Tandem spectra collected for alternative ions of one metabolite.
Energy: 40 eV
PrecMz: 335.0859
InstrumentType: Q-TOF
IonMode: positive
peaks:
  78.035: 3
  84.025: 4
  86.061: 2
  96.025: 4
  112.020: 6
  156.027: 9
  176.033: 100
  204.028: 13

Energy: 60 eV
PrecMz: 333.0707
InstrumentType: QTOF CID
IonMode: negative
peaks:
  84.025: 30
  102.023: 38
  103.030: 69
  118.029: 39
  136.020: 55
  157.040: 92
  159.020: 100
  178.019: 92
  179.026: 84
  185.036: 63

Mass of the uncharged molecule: 334.0786 from 335.0859 as [M+H]+, 334.0780 from 333.0707 as [M-H]-.
1. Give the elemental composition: C13H13F3N2O5
2. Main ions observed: from the [M-H]- precursor, 179.026 C11H3N2O-, 178.019 C8H3FN2O2-, 159.020 C8H3N2O2-, 157.040 C9H5N2O-, 103.030 C6H3N2-
3. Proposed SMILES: O=C(O)C1CN(C(=O)c2ncccc2OCC(F)(F)F)CCO1
4. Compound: 4-[3-(2,2,2-trifluoroethoxy)pyridine-2-carbonyl]morpholine-2-carboxylic acid
